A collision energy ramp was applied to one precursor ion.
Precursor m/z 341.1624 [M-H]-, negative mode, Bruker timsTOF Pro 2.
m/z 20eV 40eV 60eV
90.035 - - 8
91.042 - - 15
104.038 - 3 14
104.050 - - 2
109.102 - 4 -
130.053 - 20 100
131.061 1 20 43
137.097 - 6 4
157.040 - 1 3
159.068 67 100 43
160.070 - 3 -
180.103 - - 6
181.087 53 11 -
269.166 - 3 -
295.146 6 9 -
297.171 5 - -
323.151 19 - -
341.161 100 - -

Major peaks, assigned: 323.151 C18H19N4O2-, 181.087 C10H13O3-, 159.068 C8H7N4-, 91.042 C6H5N-
Provide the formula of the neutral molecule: C18H22N4O3
SMILES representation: c1cnnn1-c1cccc(NC(=O)CC2(C(=O)O)CCCCCC2)c1
